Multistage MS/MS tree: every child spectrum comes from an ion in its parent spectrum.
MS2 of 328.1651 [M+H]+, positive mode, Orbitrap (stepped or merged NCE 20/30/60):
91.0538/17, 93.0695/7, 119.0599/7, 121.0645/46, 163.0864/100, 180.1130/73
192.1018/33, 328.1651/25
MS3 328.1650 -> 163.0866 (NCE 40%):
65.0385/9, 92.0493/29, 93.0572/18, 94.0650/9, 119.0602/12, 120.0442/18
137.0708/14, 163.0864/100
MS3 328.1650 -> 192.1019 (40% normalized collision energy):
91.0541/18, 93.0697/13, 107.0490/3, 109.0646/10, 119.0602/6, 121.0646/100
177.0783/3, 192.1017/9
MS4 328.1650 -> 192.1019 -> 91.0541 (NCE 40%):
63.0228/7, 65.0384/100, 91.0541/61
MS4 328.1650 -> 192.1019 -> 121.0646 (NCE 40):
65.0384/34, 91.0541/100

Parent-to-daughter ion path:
C18H22N3O3+ -(C9H11NO2)-> C9H11N2O+
C18H22N3O3+ -(C7H8N2O)-> C11H14NO2+ -(C4H7NO2)-> C7H7+
C18H22N3O3+ -(C7H8N2O)-> C11H14NO2+ -(C3H5NO)-> C8H9O+
What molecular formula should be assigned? C18H21N3O3. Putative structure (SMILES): COc1ccccc1CC(=O)NCCn1nc(C2CC2)ccc1=O.
